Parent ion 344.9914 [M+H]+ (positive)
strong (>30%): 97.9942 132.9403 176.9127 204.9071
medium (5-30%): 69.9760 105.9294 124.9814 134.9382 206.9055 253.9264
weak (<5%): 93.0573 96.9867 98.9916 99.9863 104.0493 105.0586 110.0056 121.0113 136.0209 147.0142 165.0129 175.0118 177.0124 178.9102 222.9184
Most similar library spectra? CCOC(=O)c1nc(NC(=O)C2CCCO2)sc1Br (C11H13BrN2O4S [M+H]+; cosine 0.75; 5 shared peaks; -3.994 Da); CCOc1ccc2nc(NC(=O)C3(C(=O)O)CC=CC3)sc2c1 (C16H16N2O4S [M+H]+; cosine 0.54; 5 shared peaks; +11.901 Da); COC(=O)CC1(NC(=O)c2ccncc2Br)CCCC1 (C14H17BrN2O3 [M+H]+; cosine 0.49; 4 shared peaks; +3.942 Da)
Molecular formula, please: C12H13BrN2O3S
Formula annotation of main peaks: 253.9264 C9H5BrNOS+; 204.9071 C4H2BrN2OS+; 176.9127 C3H2BrN2S+
2D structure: N(C(=O)CCCC#C)c1nc(C(=O)OCC)c(Br)s1
MS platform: Bruker timsTOF Pro 2
Which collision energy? 60 eV
CCS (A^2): 166.4
